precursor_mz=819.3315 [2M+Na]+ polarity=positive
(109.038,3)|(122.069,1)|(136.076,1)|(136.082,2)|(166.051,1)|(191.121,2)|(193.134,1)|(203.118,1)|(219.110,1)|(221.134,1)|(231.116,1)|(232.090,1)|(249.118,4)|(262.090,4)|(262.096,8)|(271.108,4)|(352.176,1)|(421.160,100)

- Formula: C19H22N6O4
- RDBE: 12
- Candidate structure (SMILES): Cn1cc(-c2nc(C3COCCN3C(=O)c3noc4c3CCCCC4)no2)cn1
- MS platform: Bruker timsTOF Pro 2
- CE: 60 eV
- Collision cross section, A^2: 283.9
